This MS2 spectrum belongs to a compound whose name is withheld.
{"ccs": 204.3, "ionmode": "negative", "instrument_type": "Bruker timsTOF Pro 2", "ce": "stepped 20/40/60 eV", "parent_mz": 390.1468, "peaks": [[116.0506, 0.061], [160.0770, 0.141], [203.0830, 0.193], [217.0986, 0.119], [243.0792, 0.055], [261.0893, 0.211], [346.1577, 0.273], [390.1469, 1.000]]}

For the [M-H]- case the neutral comes to 390.1468 + 1.0073 = 391.1541 Da.
Mass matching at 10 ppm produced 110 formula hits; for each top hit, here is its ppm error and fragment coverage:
C19H22FN3O5 -0.7 ppm, 100%
C20H26NO5P -2.0 ppm, 100%
C22H21N3O4 +2.2 ppm, 100%
C21H26ClNO4 -2.5 ppm, 100%
C16H23F2N3O6 -3.6 ppm, 100%
Coverage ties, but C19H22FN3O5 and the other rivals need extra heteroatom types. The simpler C22H21N3O4 is right (+2.2 ppm; RDBE 14).
Given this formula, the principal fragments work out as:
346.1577 C21H20N3O2-, loss of carbon dioxide (CO2)
261.0893 C13H13N2O4-, loss of C9H7N
217.0986 C12H13N2O2-, loss of C10H7NO2
203.0830 C11H11N2O2-, loss of C11H9NO2
160.0770 C10H10NO-, loss of C12H10N2O3
Record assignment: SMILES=O=C(NC(Cc1c[nH]c2ccccc12)C(=O)O)c1ccc(N2CCCC2=O)cc1; formula=C22H21N3O4
Mirror-image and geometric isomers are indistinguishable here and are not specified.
